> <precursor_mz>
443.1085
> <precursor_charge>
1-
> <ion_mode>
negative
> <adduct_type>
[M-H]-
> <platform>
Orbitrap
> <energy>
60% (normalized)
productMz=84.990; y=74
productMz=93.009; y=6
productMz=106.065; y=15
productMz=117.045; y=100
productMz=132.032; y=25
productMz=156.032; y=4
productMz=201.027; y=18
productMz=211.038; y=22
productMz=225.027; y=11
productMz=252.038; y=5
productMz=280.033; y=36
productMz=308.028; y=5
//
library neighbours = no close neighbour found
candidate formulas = C20H15F3N6O3 (0.0 ppm), C19H28ClF3O2S2 (-3.1 ppm), C12H28ClF2N4O5PS (-3.8 ppm), C22H24N2O4S2 (-4.4 ppm); 155 CHNOPSFCl formulas within 5 ppm
formula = C20H15F3N6O3
precursor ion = C20H14F3N6O3-
fragments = 132.032 C5H2N5-
smiles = CN(C(=O)Cn1cnc2c(nnn2-c2ccc(OC(F)(F)F)cc2)c1=O)c1ccccc1
